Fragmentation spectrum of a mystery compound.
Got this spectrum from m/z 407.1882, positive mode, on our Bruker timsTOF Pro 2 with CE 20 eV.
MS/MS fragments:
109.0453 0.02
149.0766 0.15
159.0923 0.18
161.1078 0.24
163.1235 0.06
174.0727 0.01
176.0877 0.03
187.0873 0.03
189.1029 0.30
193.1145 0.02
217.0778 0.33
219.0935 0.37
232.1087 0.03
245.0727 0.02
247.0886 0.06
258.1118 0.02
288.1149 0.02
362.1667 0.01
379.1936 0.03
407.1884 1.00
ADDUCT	[M+H]+
NEUTRAL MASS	406.1805
PRECURSOR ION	C23H24FN4O2+
FRAGMENTS	247.0886 C13H12FN2O2+, 219.0935 C12H12FN2O+, 217.0778 C12H10FN2O+, 161.1078 C10H13N2+, 149.0766 C10H10F+
FORMULA	C23H23FN4O2
RDBE	14
GROUPS	amide, aniline nitrogen, benzene ring, piperazine, aryl fluoride
NAME	1-{3-[1-(5-fluoro-2-methylphenyl)cyclopropyl]-1,2,4-oxadiazole-5-carbonyl}-4-phenylpiperazine
SMILES	Cc1ccc(F)cc1C1(c2noc(C(=O)N3CCN(c4ccccc4)CC3)n2)CC1
